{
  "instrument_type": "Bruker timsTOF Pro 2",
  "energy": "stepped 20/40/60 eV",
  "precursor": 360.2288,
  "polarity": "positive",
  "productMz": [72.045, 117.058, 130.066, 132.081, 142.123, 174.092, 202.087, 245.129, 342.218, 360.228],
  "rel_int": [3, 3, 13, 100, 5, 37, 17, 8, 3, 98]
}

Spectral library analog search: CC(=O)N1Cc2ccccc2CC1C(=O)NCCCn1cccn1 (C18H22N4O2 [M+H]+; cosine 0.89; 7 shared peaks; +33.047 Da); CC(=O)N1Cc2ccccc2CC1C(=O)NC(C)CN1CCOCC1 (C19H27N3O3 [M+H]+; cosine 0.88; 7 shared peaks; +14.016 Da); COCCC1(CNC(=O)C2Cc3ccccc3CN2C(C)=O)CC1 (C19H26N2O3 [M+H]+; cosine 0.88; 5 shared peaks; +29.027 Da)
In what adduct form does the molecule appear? [M+H]+
Formula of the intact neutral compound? C20H29N3O3
Identify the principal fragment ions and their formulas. 202.087 C12H12NO2+; 174.092 C11H12NO+; 132.081 C9H10N+
Functional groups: amide, tertiary amine, benzene ring, morpholine
Best-matching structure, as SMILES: CC(=O)N1Cc2ccccc2CC1C(=O)NCCN1CCOC(C)(C)C1
